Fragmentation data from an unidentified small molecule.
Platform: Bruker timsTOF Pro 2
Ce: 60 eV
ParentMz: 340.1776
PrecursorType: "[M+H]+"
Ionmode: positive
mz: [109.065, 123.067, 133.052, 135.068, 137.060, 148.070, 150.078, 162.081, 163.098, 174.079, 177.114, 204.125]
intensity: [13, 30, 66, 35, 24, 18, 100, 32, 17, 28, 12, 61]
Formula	C18H21N5O2
Smiles	COc1ccc2c(c1)OC(C)(C)CN(c1ncnc3c1cnn3C)C2
